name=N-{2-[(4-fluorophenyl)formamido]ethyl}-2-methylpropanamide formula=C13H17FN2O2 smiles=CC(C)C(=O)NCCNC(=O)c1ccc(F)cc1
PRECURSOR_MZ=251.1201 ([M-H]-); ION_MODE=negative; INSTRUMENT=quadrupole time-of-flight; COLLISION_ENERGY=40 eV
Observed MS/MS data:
86.062 100
95.032 76
181.078 18
138.036 7
Collision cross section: 159.6
